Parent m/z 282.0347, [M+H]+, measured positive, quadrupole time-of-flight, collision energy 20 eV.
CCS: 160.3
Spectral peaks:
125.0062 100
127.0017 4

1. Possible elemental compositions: C13H12ClNO2S (-1.1 ppm), C11H8FN3O3S (+1.4 ppm), C9H10F2NO5P (+3.4 ppm), C19H7NS (-8.9 ppm); 48 CHNOPSFCl formulas within 10 ppm
2. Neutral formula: C13H12ClNO2S
3. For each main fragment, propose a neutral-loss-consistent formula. 125.0062 C6H5OS+
4. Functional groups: amide; methoxy; benzene ring; thiophene; aryl chloride
5. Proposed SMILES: COc1ccc(Cl)cc1NC(=O)c1ccc(C)s1
